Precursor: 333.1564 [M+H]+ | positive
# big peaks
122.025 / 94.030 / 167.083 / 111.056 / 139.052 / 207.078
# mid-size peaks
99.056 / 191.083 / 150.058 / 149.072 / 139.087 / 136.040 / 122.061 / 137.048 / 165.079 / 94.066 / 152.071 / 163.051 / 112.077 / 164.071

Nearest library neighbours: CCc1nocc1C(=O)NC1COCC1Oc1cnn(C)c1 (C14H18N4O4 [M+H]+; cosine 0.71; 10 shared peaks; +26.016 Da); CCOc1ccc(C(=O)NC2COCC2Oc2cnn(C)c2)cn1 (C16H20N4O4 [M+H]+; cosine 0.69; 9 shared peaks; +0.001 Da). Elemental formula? C16H20N4O4. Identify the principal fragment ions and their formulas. 167.083 C8H11N2O2+; 139.052 C6H7N2O2+; 122.025 C6H4NO2+; 111.056 C5H7N2O+; 94.030 C5H4NO+. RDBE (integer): 9. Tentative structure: CCOc1cc(C(=O)NC2COCC2Oc2cnn(C)c2)ccn1. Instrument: Bruker timsTOF Pro 2. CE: 40 eV. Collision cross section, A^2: 178.4.
